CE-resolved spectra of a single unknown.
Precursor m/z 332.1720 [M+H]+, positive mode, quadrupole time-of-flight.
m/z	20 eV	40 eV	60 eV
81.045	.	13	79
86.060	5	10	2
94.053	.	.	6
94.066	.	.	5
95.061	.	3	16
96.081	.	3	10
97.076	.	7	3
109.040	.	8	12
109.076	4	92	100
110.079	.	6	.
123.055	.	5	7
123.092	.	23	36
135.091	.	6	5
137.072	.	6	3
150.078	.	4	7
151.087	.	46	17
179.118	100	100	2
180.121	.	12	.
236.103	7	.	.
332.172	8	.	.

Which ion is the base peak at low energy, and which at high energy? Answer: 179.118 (C10H15N2O+) and 109.076 (C6H9N2+), respectively.
1. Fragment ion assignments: 179.118 C10H15N2O+, 151.087 C8H11N2O+, 123.092 C7H11N2+, 109.076 C6H9N2+, 109.040 C5H5N2O+, 95.061 C5H7N2+, 81.045 C4H5N2+
2. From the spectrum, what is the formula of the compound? C16H21N5O3
3. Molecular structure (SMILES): CCn1cc(C2OCCCC2NC(=O)c2cc(C)nc(O)n2)cn1
